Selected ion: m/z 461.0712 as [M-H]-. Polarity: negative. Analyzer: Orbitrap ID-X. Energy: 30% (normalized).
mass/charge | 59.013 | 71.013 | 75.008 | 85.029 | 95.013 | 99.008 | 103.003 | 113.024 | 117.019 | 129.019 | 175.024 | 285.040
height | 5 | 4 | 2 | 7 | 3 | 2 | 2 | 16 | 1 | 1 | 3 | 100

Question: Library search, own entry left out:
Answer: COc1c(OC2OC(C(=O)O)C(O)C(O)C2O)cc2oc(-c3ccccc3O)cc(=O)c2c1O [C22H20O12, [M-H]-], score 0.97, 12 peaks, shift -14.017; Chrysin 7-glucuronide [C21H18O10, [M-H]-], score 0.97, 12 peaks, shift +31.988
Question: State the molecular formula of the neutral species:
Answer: C21H18O12
Question: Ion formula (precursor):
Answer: C21H17O12-
Question: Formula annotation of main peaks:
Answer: 285.040 C15H9O6-, 113.024 C5H5O3-, 85.029 C4H5O2-
Question: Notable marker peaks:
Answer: 175.024 = glucuronate minus water; 113.024 = hexuronic-acid or hexose ring fragment; 59.013 = acetate or sugar cross-ring ion
Question: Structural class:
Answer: Phenylpropanoids and polyketides > Flavonoids
Question: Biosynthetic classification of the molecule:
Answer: Shikimates and Phenylpropanoids; Flavonoids; Flavonols
Question: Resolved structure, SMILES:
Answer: O=C(O)C1OC(Oc2c(-c3ccc(O)cc3)oc3cc(O)cc(O)c3c2=O)C(O)C(O)C1O
Question: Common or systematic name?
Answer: Kaempferol 3-O-glucuronide
Question: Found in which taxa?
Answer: Centella asiatica, Phaseolus vulgaris, Foeniculum vulgare, Centella erecta and 10 more
